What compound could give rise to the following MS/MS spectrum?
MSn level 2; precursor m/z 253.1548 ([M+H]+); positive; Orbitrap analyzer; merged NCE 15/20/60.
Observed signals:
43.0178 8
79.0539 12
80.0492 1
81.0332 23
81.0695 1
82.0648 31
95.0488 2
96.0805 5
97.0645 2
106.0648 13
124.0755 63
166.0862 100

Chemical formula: C13H20N2O3. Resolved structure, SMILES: CC(=O)NCC(c1ccc(C)o1)N1CCOCC1.
